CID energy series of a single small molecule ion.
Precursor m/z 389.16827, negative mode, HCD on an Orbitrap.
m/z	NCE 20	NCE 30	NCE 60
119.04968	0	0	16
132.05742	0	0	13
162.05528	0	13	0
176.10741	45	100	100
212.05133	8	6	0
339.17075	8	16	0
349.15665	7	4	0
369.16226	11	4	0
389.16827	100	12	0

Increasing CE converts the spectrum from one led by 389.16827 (C21H23F2N2O3-) to one led by 176.10741 (C11H14NO-).
Which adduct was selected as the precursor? [M-H]-
Annotate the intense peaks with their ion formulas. 369.16226 C21H22FN2O3-; 339.17075 C20H23N2O3-; 176.10741 C11H14NO-; 162.05528 C9H8NO2-; 132.05742 C9H8O-; 119.04968 C8H7O-
Provide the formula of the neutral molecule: C21H24F2N2O3
What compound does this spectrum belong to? N-{1-[3-(difluoromethoxy)phenyl]ethyl}-4-(4-hydroxyphenyl)piperidine-1-carboxamide
Annotation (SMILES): CC(NC(=O)N1CCC(c2ccc(O)cc2)CC1)c1cccc(OC(F)F)c1
